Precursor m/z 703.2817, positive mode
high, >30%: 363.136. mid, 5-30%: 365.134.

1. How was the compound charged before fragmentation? [2M+Na]+
2. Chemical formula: C16H24N2O4S
3. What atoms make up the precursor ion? C32H48N4NaO8S2+
4. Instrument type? Bruker timsTOF Pro 2
5. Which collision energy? stepped 20/40/60 eV
6. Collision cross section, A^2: 270.4
